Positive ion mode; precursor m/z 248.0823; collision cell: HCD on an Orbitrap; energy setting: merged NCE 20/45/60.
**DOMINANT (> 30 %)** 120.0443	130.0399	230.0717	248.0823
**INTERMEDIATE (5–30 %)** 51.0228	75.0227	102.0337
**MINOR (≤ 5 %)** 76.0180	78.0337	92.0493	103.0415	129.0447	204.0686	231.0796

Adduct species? [M+H]+. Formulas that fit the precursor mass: C9H14ClF4N (-0.3 ppm), C15H9N3O (+1.9 ppm), C7H10F5N3O (+2.5 ppm), C12H10FN3O2 (-2.8 ppm), C7H13N5O3S (+4.5 ppm); 7 CHNOPSFCl formulas within 5 ppm. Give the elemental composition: C15H9N3O. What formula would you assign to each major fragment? 230.0717 C15H8N3+. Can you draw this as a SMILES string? O=Nc1c2[nH]c3ccccc3nc-2c2ccccc12.
